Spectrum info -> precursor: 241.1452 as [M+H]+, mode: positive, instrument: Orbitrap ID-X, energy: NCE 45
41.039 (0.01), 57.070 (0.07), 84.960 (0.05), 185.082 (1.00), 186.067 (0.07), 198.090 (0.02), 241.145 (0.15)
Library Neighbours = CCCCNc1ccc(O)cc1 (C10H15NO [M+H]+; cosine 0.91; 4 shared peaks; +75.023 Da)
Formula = C14H16N4
Class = Quinolines and derivatives / Imidazoquinolines
Smiles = CC(C)Cn1cnc2c(N)nc3ccccc3c21
Name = Imiquimod
